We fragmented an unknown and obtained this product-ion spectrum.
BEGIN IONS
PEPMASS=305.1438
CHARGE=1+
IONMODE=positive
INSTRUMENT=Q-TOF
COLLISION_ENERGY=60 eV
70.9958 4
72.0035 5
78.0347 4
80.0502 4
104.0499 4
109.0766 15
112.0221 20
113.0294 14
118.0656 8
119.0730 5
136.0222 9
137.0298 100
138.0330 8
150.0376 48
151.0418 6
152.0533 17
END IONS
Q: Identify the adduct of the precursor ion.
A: [M+H]+
Q: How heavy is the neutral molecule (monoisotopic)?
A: 304.1358
Q: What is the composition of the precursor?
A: C15H21N4OS+
Q: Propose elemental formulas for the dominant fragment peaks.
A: 152.0533 C8H10NS+; 150.0376 C8H8NS+; 137.0298 C7H7NS+; 136.0222 C7H6NS+; 113.0294 C5H7NS+; 112.0221 C5H6NS+; 109.0766 C6H9N2+; 78.0347 C5H4N+
Q: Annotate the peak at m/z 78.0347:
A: C5H4N+
Q: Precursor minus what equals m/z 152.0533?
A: C7H11N3O
Q: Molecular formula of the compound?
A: C15H20N4OS
Q: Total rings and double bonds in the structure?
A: 8
Q: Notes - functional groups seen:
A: amide, pyrazole, thiazole
Q: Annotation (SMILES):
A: Cc1csc(C(NC(=O)Cc2cnn(C)c2C)C2CC2)n1
